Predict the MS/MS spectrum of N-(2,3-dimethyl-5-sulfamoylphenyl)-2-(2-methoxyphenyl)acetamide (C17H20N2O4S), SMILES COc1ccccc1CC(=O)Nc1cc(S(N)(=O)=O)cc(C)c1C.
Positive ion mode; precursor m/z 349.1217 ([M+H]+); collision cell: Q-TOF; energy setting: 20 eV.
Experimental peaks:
MZ = 240.139 y = 1.00 ann = C16H18NO+
MZ = 121.065 y = 0.45 ann = C8H9O+
MZ = 349.122 y = 0.27 ann = C17H21N2O4S+
MZ = 268.133 y = 0.23 ann = C17H18NO2+
MZ = 332.095 y = 0.18 ann = C17H18NO4S+
MZ = 134.097 y = 0.16 ann = C9H12N+
MZ = 225.115 y = 0.09
MZ = 236.107 y = 0.06 ann = C16H14NO+
MZ = 201.069 y = 0.04 ann = C8H13N2O2S+
MZ = 184.043 y = 0.03 ann = C8H10NO2S+
Ion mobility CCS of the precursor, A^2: 187.7
